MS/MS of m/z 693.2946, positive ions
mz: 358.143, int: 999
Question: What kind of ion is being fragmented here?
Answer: [2M+Na]+
Question: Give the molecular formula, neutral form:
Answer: C21H21NO3
Question: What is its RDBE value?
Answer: 12
Question: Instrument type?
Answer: Bruker timsTOF Pro 2
Question: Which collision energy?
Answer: 40 eV
Question: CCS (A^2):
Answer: 269.6
